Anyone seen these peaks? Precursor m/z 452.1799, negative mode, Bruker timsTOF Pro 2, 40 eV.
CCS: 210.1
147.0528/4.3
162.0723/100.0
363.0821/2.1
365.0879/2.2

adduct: [M+HCOO]-
candidate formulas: C24H23F2N3O (+1.9 ppm), C16H33ClF2NO4P (+3.2 ppm), C14H29F4N5S2 (+4.0 ppm), C13H31F2N5O3S2 (-4.8 ppm); 106 CHNOPSFCl formulas within 10 ppm
formula: C24H23F2N3O
fragments: 162.0723 C10H9FN-
groups: amide, benzene ring, imidazole, aryl fluoride
smiles: O=C(NCC1(c2c(F)cccc2F)CC1)C1CCn2c(cnc2-c2ccccc2)C1
